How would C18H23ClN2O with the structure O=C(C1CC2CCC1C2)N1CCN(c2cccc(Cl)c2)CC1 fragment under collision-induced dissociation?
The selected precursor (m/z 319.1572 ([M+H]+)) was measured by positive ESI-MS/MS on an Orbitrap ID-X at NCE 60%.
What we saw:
ABUNDANT (> 30 %) at m/z 95.0851.
LESS ABUNDANT (5–30 %) at m/z 67.0538, 154.0414, 197.0837.
